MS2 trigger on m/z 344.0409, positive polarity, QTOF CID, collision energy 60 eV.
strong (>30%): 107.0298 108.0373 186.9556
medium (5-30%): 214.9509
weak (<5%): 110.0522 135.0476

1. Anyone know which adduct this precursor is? [M+H]+
2. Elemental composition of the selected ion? C13H16BrFN3O2+
3. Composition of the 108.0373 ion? C7H5F+
4. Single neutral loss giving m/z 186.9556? C6H11N3O2
5. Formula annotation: C13H15BrFN3O2
6. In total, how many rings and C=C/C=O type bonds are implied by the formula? 7
7. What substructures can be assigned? amide; urea; benzene ring; aryl fluoride; aryl bromide
8. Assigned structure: N(C)C(=O)NC1CN(C(=O)c2cc(F)cc(Br)c2C)C1
